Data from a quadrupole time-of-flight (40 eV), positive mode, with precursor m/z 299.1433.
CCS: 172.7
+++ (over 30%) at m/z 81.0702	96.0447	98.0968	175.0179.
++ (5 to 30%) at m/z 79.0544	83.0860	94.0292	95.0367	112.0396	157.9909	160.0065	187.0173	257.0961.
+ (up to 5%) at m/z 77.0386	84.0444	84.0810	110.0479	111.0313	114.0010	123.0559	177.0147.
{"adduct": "[M+H]+", "neutral_mass": "298.1351", "precursor_ion": "C14H23N2O3S+", "fragments": "257.0961 C11H17N2O3S+; 187.0173 C6H7N2O3S+; 160.0065 C5H6NO3S+; 98.0968 C6H12N+; 96.0447 C5H6NO+; 95.0367 C5H5NO+; 94.0292 C5H4NO+; 81.0702 C6H9+", "neutral_losses": "C3H6 (propene) to 257.0961", "formula": "C14H22N2O3S", "rdbe": "5", "groups": "sulfonamide; pyridine; pyrrolidine", "smiles": "S(=O)(=O)(c1cncc(OC(C)C)c1)N1CCCC1(C)C"}
